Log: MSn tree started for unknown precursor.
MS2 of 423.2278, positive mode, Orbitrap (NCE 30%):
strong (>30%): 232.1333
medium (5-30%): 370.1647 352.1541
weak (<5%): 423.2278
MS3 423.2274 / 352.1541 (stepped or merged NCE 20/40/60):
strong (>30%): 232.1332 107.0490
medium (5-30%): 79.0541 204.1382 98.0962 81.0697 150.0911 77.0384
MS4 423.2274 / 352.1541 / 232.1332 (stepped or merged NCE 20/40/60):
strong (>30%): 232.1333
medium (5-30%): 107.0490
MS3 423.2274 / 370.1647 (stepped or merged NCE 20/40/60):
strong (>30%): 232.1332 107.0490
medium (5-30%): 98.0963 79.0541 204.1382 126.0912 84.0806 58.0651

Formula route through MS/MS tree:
C25H31N2O4+, minus C4H9N gives C21H22NO4+, minus C7H4O2 gives C14H18NO2+
C25H31N2O4+, minus CH9O2 gives C24H22N2O2+
1. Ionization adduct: [M+H]+
2. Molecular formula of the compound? C25H30N2O4
3. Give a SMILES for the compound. O=C(COc1ccccc1)N1CCCC(COc2ccc(C(=O)N3CCCC3)cc2)C1
4. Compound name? 2-PHENOXY-1-(3-{[4-(PYRROLIDINE-1-CARBONYL)PHENOXY]METHYL}PIPERIDIN-1-YL)ETHAN-1-ONE
